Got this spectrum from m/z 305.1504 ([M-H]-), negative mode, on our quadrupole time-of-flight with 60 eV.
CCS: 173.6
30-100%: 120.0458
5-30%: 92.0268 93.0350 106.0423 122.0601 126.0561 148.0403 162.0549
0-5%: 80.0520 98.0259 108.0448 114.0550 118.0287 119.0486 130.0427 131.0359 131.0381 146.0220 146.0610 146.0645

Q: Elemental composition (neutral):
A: C16H22N2O4
Q: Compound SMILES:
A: O(CC)c1cccc(CNC(=O)CN2CCCC2C(=O)O)c1
